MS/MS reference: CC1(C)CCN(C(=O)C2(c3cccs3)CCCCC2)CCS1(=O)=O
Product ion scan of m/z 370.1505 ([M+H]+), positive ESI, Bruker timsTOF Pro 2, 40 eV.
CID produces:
# strong (above 30% of base peak)
97.0111 [C5H5S+]; 165.0736 [C10H13S+]
# medium (5-30%)
81.0705 [C6H9+]
# weak (below 5%)
123.0266 [C7H7S+]
